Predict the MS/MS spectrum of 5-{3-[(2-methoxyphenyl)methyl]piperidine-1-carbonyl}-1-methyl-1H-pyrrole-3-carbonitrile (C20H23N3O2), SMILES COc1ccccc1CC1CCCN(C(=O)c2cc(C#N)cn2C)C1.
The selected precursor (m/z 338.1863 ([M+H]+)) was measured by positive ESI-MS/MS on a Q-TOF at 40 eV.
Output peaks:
m=78.035 h=4 C5H4N+; m=91.055 h=8 C7H7+; m=105.045 h=9 C6H5N2+; m=121.065 h=11 C8H9O+; m=133.040 h=100 C7H5N2O+; m=147.081 h=2 C10H11O+
CCS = 184.0
